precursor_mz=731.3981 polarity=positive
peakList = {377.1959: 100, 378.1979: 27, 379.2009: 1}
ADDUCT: [2M+Na]+
FORMULA: C20H26N4O2
PRECURSOR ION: C40H52N8NaO4+
RDBE: 10
INSTRUMENT: Bruker timsTOF Pro 2
COLLISION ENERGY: 20/40/60 eV combined
CCS: 277.1
